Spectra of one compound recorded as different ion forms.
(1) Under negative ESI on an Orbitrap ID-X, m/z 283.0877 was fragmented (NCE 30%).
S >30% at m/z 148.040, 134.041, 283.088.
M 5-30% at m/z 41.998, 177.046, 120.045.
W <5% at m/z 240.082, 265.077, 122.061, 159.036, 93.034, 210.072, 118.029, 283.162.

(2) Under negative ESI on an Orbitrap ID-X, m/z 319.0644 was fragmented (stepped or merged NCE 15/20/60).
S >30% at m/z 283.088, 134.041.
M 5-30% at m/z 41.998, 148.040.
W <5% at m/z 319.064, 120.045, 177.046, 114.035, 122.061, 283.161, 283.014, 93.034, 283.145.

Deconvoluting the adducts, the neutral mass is 284.0950 from 283.0877 as [M-H]-; 284.0950 from 319.0644 as [M+Cl]-.
- Which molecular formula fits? C16H13FN2O2
- Annotated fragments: from the [M+Cl]- precursor, 283.088 C16H12FN2O2-; 148.040 C8H6NO2-; 134.041 C8H5FN-; 41.998 CNO-
- Top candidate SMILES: O=C(NCc1cccc(O)c1)c1cc2cc(F)ccc2[nH]1
